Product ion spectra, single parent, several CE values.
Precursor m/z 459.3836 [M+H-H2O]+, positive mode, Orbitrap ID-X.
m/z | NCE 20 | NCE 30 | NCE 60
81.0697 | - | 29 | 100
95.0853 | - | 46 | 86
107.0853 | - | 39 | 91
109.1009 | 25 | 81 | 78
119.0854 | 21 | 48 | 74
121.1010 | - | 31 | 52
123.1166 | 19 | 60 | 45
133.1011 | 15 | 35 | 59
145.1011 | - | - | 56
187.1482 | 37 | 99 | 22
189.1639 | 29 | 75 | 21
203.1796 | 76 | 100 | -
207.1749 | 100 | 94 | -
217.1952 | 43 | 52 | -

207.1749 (C14H23O+) rules the low-energy spectrum, and 81.0697 (C6H9+) rules the high-energy one.
Question: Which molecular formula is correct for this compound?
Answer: C30H52O4
Question: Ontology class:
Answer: Triterpenoids
Question: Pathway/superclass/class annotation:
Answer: Terpenoids > Triterpenoids > Dammarane and Protostane triterpenoids
Question: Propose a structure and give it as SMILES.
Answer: CC(C)=CCCC(C)(O)C1CCC2(C)C1C(O)CC1C3(C)CCC(O)C(C)(C)C3C(O)CC12C
Question: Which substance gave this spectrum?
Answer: Protopanaxatriol
Question: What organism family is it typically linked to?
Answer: Araliaceae
